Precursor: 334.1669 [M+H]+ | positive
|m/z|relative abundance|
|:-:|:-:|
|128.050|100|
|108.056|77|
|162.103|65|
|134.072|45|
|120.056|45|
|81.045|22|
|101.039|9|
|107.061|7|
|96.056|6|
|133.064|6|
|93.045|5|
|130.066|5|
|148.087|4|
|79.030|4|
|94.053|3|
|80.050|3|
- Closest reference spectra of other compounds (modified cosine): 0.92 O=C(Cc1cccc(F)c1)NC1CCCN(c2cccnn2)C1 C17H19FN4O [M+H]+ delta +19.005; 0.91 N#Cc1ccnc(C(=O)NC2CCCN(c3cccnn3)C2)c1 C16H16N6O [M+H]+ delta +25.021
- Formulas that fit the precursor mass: C12H25F2NO7 (-0.9 ppm), C19H19N5O (+2.0 ppm), C11H23F4N5S (-4.2 ppm), C13H23F4NO4 (+9.9 ppm); 36 CHNOPSFCl formulas within 10 ppm
- Give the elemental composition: C19H19N5O
- Best-matching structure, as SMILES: O=C(NCC1CCCN1c1cccnn1)c1ccc2ccccc2n1
- Which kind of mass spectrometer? Bruker timsTOF Pro 2
- CE: 60 eV
- CCS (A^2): 181.7
